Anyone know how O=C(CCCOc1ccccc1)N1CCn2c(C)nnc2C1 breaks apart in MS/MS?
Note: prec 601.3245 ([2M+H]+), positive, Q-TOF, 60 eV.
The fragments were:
- ABUNDANT [>30%]: 139.0991 [C6H11N4+]
- LESS ABUNDANT [5-30%]: 69.0332 [C4H5O+]; 70.0672 [C4H8N+]; 96.0563 [C4H6N3+]; 111.0941; 124.0766 [C7H10NO+]; 146.0851; 163.0782 [C10H11O2+]; 207.1257
